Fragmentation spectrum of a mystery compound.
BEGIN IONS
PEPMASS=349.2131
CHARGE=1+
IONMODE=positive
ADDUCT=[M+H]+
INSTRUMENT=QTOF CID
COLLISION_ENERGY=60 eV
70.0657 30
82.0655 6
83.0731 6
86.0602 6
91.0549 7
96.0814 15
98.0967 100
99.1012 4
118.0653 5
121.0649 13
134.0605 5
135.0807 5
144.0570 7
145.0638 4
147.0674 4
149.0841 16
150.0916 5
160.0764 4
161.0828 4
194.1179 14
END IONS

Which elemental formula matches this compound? C19H28N2O4. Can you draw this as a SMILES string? c1cc(OC)cc(C2CN(C(=O)COC3CCN(C)CC3)CCO2)c1.
